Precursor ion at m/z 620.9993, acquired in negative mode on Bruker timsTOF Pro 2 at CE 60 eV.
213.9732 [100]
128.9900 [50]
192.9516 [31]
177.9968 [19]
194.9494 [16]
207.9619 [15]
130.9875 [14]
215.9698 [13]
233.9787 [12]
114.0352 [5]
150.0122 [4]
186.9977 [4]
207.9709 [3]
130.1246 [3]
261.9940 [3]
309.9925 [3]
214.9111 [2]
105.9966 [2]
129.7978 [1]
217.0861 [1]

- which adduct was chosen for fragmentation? [2M-H]-
- Neutral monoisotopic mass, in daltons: 311.0030
- Molecular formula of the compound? C10H11ClFNO5S
- Does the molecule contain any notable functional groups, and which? carboxylic acid, methoxy, sulfonamide, benzene ring, aryl fluoride, aryl chloride
- Best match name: 2-(3-chloro-2-fluorobenzenesulfonamido)-3-methoxypropanoic acid
- Resolved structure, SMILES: COCC(NS(=O)(=O)c1cccc(Cl)c1F)C(=O)O
